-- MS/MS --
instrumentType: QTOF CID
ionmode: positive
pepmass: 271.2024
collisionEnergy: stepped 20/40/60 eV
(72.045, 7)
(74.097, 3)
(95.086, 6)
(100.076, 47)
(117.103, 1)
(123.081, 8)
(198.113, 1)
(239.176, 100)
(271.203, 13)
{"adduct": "[M+H]+", "neutral_mass": "270.1943", "formula": "C14H26N2O3", "fragments": "239.176 C13H23N2O2+, 123.081 C8H11O+, 100.076 C5H10NO+, 95.086 C7H11+, 72.045 C3H6NO+", "smiles": "COC(=O)C1CCCCCC1NC(=O)N(CC)CC"}
